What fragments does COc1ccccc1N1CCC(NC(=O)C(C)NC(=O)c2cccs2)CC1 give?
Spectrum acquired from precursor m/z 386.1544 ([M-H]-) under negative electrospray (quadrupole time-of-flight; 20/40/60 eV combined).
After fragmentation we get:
[82.996, 7]
[274.156, 4]
[287.128, 5]
[302.152, 100]
[386.155, 86]
Ion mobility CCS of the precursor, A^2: 193.4
